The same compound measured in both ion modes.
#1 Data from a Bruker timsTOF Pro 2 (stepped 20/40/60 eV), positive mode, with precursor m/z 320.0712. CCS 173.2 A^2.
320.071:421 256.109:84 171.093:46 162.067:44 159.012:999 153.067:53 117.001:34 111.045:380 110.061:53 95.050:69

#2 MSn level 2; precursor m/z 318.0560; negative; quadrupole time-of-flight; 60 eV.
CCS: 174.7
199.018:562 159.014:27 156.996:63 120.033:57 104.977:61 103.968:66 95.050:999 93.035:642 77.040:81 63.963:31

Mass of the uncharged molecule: 319.0639 from 320.0712 as [M+H]+, 319.0633 from 318.0560 as [M-H]-.
Q: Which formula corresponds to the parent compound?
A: C14H13N3O4S
Q: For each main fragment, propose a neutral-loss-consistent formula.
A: from the [M-H]- precursor, 156.996 C6H5O3S-, 95.050 C6H7O-, 93.035 C6H5O-, 77.040 C6H5-, 63.963 O2S-
Q: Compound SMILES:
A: Cc1cc(S(=O)(=O)Nc2nnc(-c3ccccc3)o2)c(C)o1
